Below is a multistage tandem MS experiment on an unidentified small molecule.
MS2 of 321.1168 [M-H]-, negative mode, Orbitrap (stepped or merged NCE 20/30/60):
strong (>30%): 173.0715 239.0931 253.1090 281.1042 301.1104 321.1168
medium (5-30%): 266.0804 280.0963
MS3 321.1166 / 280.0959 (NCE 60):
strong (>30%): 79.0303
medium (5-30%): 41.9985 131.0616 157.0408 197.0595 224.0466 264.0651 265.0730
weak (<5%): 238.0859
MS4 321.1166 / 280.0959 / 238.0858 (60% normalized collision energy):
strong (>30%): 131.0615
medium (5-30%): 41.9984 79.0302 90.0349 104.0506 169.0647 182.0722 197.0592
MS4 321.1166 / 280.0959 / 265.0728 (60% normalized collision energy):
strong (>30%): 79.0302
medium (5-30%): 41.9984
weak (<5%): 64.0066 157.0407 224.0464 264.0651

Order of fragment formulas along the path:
C15H15F2N4O2-, minus F2H3 gives C15H12N4O2-, minus C2H2O gives C13H10N4O-
C15H15F2N4O2-, minus F2H3 gives C15H12N4O2-, minus CH3 gives C14H9N4O2-
1. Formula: C15H16F2N4O2
2. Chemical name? N-[5-(difluoromethyl)-1-methyl-1H-pyrazol-4-yl]-3-acetamido-4-methylbenzamide
3. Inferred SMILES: c1(C(=O)Nc2cnn(C)c2C(F)F)ccc(C)c(NC(C)=O)c1
